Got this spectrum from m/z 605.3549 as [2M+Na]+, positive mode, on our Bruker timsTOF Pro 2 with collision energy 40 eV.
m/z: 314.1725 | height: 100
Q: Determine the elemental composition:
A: C17H25NO3
Q: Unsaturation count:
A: 6
